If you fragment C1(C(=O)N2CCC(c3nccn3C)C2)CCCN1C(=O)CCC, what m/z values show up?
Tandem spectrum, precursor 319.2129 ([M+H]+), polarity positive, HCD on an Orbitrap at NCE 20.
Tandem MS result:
Dominant:
70.065, 140.107, 152.118, 168.102, 319.213
